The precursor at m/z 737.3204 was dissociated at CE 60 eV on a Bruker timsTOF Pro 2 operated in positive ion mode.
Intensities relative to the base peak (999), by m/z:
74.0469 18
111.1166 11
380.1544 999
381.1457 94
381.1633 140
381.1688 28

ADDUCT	[2M+Na]+
FORMULA	C17H22F3N3O2
RDBE	7
GROUPS	methoxy, secondary amine, benzene ring, imidazole, trifluoromethyl
SMILES	c1(C(F)(F)F)ccc2c(c1)nc(CNCC1(OC)CCOCC1)n2C
